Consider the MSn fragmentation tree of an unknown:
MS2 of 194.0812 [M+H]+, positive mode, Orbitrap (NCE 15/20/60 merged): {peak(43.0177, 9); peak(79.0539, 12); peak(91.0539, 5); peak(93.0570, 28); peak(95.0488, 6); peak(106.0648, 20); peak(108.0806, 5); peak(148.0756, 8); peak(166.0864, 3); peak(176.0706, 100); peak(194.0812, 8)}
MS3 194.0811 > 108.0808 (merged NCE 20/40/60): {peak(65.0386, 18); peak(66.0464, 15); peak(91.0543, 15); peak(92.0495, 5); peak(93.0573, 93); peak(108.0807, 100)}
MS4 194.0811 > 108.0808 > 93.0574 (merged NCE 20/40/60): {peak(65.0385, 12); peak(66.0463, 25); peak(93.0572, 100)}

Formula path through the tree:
C10H12NO3+ -(C3H2O3)-> C7H10N+ -(CH3)-> C6H7N+
Formula	C10H11NO3
Smiles	CC(=O)Nc1ccc(C)c(C(=O)O)c1
Name	5-acetamido-2-methylbenzoic acid
